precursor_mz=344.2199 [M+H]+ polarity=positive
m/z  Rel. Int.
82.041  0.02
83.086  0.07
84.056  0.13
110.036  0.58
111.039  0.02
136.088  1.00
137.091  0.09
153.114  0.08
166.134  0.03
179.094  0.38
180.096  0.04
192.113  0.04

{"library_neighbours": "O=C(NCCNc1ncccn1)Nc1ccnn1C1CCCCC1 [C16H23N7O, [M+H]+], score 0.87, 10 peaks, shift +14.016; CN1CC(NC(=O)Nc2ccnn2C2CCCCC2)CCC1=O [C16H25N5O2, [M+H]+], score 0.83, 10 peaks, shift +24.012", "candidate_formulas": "C17H25N7O (+1.6 ppm), C13H30FN3O6 (+2.2 ppm), C17H30FN3OS (+9.5 ppm); 24 CHNOPSFCl formulas within 10 ppm", "formula": "C17H25N7O", "fragments": "179.094 C8H11N4O+, 136.088 C7H10N3+, 110.036 C4H4N3O+", "groups": "urea, pyrazole", "smiles": "Cc1nc2n(n1)CCCC2NC(=O)Nc1ccnn1C1CCCCC1", "instrument": "Bruker timsTOF Pro 2", "collision_energy": "40 eV", "ccs": "186.0"}
